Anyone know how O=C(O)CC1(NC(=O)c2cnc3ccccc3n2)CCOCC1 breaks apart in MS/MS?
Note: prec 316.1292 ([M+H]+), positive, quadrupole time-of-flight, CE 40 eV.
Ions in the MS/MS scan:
SHORT (≤ 5 %): m/z 104.050 119.061 173.060 226.098
MEDIUM (5–30 %): m/z 129.045 130.052 146.072 157.077 185.072 316.129
TALL (> 30 %): m/z 131.061 174.067
CCS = 177.4
